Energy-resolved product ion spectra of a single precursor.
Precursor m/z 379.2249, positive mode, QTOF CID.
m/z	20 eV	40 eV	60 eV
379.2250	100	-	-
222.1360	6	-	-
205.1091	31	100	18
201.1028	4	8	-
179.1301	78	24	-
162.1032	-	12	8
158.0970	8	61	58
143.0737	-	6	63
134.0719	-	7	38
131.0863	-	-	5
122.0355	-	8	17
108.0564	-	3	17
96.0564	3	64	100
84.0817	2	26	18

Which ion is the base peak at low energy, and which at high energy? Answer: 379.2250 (C21H27N6O+) and 96.0564 (C4H6N3+), respectively.
Ion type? [M+H]+
Note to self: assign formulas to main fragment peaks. 205.1091 C10H13N4O+, 179.1301 C9H15N4+, 162.1032 C9H12N3+, 158.0970 C11H12N+, 143.0737 C10H9N+, 134.0719 C7H8N3+, 108.0564 C5H6N3+, 96.0564 C4H6N3+
Formula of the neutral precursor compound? C21H26N6O
Structure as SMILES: Cc1cccc2[nH]cc(CCNC(=O)N3CCC(Nc4cccnn4)CC3)c12
